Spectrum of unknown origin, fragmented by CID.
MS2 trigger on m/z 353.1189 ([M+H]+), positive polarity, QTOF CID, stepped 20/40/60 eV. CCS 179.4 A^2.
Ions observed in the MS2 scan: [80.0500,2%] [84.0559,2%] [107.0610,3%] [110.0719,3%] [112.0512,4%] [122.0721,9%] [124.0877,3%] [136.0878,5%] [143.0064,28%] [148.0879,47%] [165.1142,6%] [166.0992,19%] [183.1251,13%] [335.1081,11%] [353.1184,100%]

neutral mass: 352.1102
neutral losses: H2O (water) to 335.1081
formula: C16H18ClFN4O2
smiles: c1(F)ccc(CC(=O)NCC2CCC(c3nc(C)n[nH]3)O2)c(Cl)c1
name: 2-(2-chloro-4-fluorophenyl)-N-{[(2R,5S)-5-(3-methyl-1H-1,2,4-triazol-5-yl)oxolan-2-yl]methyl}acetamide
